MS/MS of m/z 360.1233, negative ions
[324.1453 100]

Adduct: [M+Cl]-
Neutral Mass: 325.1539
Candidate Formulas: C17H19N5O2 (+0.1 ppm), C9H20F5N5O2 (+0.6 ppm), C14H28FNO2S2 (-2.0 ppm); 15 CHNOPSFCl formulas within 5 ppm
Formula: C17H19N5O2
Precursor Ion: C17H19ClN5O2-
Fragments: 324.1453 C17H18N5O2-
Neutral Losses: ClH (hydrogen chloride) to 324.1453
Smiles: NCCNc1ccc(NCCN)c2c1C(=O)c1ccncc1C2=O
Name: Pixantrone
Instrument: Orbitrap ID-X
Collision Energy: NCE 20
